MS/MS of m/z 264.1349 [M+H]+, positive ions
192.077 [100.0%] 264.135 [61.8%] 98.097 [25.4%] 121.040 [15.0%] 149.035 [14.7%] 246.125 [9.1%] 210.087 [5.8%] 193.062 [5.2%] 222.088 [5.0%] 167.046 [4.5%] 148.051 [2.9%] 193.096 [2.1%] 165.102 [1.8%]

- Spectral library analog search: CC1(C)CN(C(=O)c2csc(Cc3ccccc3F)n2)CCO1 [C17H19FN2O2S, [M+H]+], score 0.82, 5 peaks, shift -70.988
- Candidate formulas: C13H17N3O3 (+2.4 ppm), C12H22ClNO3 (-4.6 ppm), C11H14FN7 (-7.0 ppm), C8H17F4N3O2 (+7.3 ppm), C13H17F4N (-7.9 ppm); 11 CHNOPSFCl formulas within 10 ppm
- What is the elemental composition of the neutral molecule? C13H17N3O3
- Formula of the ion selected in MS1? C13H18N3O3+
- Which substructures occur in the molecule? amide; pyridine; morpholine
- Can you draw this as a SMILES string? CCC1CN(C(=O)c2ccc(C(N)=O)cn2)CCO1
- Instrument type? Bruker timsTOF Pro 2
- Energy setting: 20 eV
- Collision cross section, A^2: 164.7
